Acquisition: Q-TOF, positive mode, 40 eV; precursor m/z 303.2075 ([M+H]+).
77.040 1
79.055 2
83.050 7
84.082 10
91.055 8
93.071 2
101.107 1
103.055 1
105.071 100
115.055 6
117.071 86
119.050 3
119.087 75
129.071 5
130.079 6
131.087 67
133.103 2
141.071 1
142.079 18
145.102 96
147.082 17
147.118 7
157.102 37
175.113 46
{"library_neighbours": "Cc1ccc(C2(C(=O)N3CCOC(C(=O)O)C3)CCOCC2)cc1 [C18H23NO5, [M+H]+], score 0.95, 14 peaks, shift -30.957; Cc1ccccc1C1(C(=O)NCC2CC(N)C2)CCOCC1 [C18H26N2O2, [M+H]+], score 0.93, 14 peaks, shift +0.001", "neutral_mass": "302.1994", "formula": "C18H26N2O2", "fragments": "145.102 C11H13+; 131.087 C10H11+; 119.087 C9H11+; 117.071 C9H9+; 105.071 C8H9+", "smiles": "N1(C(=O)C2(c3ccc(C)cc3)CCOCC2)CCCC(N)C1"}
